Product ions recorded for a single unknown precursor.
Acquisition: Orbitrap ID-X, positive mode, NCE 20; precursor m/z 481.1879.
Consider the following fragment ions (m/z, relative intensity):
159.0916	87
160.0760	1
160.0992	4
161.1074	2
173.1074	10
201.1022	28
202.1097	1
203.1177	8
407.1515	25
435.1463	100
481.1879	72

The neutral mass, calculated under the [M+H]+ assumption, is 481.1879 - 1.0073 = 480.1806 Da.
Mass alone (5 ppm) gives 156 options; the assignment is C25H25FN4O5, error -0.6 ppm, RDBE 15.
Main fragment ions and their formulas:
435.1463 C23H20FN4O4+, loss of ethanol (C2H6O)
407.1515 C22H20FN4O3+, loss of C3H6O2 (methyl acetate or propionic acid)
203.1177 C12H15N2O+, loss of C13H11FN2O4
201.1022 C12H13N2O+, loss of C13H13FN2O4
173.1074 C11H13N2+, loss of C14H13FN2O5
160.0992 C10H12N2+, loss of C15H14FN2O5
159.0916 C10H11N2+, loss of C15H15FN2O5
Formula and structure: C25H25FN4O5; c1(=O)cc(OCC(=O)N2CCN(c3ccccc3)CC2)c(C(=O)OCC)nn1-c1ccc(F)cc1
